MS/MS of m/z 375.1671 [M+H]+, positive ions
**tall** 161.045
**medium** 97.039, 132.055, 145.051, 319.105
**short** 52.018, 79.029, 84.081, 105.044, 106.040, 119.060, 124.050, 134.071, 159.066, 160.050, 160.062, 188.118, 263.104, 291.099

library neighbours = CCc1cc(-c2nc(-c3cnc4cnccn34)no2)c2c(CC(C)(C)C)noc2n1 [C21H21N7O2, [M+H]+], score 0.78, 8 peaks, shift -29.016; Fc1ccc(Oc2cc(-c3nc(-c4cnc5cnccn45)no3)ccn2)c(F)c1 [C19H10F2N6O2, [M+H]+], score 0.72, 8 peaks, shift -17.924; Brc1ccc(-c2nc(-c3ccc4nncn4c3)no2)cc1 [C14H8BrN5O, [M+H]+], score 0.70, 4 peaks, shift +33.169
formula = C19H18N8O
fragments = 319.105 C15H11N8O+, 132.055 C7H6N3+
groups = pyridine; imidazole; pyrazole
smiles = CCC(C)n1ncc2c(-c3nc(-c4cnc5cnccn45)no3)cc(C)nc21
instrument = Orbitrap ID-X
collision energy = NCE 60
